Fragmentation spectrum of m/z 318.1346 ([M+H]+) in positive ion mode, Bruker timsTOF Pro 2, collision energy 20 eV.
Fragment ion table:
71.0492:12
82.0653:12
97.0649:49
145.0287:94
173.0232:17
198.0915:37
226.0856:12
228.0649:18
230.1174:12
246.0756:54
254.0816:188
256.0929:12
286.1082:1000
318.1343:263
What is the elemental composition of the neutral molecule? C17H19NO5. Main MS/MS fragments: 286.1082 C16H16NO4+, 254.0816 C15H12NO3+, 145.0287 C9H5O2+. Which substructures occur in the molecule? amide, methoxy, benzene ring, pyrrolidine. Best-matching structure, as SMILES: COCC1CC(OC)CN1C(=O)c1cc2ccccc2c(=O)o1.
